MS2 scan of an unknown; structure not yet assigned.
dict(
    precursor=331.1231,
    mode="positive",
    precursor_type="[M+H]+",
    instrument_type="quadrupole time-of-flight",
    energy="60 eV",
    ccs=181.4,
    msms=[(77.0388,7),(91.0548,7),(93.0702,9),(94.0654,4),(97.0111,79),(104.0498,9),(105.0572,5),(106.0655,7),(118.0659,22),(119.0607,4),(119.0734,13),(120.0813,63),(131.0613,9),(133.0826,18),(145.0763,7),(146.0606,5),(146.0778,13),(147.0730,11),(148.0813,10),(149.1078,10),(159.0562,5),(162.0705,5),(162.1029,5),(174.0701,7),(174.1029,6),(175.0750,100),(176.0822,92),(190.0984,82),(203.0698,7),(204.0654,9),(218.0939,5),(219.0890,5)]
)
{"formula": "C16H18N4O2S", "smiles": "Cc1nc2c(c(C)c1CC(=O)NCc1cccs1)c(=O)[nH]n2C"}
